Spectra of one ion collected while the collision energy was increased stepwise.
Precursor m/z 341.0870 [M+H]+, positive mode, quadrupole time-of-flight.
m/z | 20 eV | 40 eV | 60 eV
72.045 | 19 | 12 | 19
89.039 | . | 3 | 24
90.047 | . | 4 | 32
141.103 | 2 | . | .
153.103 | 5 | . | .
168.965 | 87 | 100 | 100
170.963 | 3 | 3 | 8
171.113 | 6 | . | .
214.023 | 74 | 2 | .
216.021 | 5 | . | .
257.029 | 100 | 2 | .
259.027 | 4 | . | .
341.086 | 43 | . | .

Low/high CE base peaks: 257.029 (C10H14BrN2O+) / 168.965 (C7H6Br+).
1. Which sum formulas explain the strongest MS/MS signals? 257.029 C10H14BrN2O+; 214.023 C9H13BrN+; 168.965 C7H6Br+; 90.047 C7H6+; 89.039 C7H5+; 72.045 C3H6NO+
2. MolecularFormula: C15H21BrN2O2
3. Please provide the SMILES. CN(C)C(=O)N(Cc1cccc(Br)c1)C1CCOCC1
